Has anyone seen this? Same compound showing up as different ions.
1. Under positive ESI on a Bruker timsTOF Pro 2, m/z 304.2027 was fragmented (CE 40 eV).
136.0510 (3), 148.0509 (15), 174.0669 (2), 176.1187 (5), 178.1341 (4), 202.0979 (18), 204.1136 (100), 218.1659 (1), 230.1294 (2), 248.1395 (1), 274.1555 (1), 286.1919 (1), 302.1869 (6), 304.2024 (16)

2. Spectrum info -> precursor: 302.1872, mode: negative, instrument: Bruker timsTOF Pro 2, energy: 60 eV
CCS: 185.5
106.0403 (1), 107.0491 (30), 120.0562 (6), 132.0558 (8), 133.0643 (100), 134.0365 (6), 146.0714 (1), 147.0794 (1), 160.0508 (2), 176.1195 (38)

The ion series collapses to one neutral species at 303.1954 from 304.2027 as [M+H]+; 303.1945 from 302.1872 as [M-H]-.
Formula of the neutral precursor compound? C17H25N3O2
MS2 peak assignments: from the [M+H]+ precursor, 204.1136 C11H14N3O+; 202.0979 C11H12N3O+; 178.1341 C10H16N3+; 176.1187 C10H14N3+; 148.0509 C7H6N3O+
Resolved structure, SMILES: CCC1OCCC1C(=O)Nc1ccc(N2CCCCC2)nc1
Identity: rac-(2R,3S)-2-ethyl-N-[6-(piperidin-1-yl)pyridin-3-yl]oxolane-3-carboxamide
